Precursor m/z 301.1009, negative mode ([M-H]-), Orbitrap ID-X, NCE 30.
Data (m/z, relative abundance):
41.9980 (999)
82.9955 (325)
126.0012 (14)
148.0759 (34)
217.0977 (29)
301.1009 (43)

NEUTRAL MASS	302.1089
FORMULA	C16H18N2O2S
FRAGMENTS	148.0759 C9H10NO-, 82.9955 C4H3S-, 41.9980 CNO-
GROUPS	amide; benzene ring; thiophene
SMILES	Cc1ccc(C(=O)NCCNC(=O)c2cccs2)cc1C
NAME	N-(2-{[(3,4-dimethylphenyl)carbonyl]amino}ethyl)thiophene-2-carboxamide
